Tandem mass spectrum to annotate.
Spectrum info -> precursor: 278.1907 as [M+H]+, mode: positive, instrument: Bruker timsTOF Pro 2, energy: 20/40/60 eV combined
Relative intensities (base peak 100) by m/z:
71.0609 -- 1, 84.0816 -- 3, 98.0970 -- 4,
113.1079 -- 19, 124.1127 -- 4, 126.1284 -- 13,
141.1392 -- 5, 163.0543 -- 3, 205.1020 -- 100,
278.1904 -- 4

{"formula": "C12H27N3O2S", "smiles": "C(CC)N1CCC(NS(=O)(=O)N(CC)CC)CC1"}
